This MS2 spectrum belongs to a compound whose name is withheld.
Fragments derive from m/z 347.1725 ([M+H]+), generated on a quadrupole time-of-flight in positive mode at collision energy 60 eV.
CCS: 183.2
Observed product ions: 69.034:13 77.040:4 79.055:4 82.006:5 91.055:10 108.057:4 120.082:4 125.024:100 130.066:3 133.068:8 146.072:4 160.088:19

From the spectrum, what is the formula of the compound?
C17H22N4O4
Structure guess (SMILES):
COCc1n[nH]c(C2CN(C(=O)c3ccc(OC)o3)CC2C2CC2)n1
